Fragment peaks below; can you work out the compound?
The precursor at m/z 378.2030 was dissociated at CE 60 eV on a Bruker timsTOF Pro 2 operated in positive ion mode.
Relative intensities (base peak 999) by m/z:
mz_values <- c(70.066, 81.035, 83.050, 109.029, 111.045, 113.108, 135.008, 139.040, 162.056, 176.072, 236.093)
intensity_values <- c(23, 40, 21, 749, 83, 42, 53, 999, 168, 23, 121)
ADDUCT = [M+H]+
NEUTRAL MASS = 377.1951
PRECURSOR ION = C19H28N3O5+
FRAGMENTS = 236.093 C12H14NO4+; 162.056 C9H8NO2+; 139.040 C7H7O3+; 135.008 C7H3O3+; 113.108 C6H13N2+; 111.045 C6H7O2+; 109.029 C6H5O2+; 81.035 C5H5O+
DIAGNOSTIC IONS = 70.066 = pyrrolinium (proline/pyrrolidine immonium)
FORMULA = C19H27N3O5
RDBE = 8
GROUPS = ester, amide, methoxy, tertiary amine, pyrrolidine, furan
SMILES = COC(=O)Cc1occc1C(=O)N1CCCN(CC(=O)N2CCCC2)CC1
